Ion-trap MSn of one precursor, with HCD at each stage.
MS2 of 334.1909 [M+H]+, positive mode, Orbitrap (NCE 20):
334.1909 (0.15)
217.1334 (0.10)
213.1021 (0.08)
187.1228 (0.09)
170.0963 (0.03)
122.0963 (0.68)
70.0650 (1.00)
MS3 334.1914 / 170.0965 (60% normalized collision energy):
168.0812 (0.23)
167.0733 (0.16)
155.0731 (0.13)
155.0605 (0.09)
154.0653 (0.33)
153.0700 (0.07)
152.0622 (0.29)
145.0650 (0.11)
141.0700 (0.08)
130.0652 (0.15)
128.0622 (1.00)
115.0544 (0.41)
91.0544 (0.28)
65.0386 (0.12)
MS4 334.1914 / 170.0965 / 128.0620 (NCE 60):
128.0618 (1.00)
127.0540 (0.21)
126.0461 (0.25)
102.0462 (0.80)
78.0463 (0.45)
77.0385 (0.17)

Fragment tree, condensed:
C21H24N3O+, minus C9H12N2O gives C12H12N+, minus C2H4N gives C10H8+
Chemical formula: C21H23N3O. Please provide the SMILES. CCc1ccc(NC(=O)N2CCCC2C(C#N)c2ccccc2)cc1.
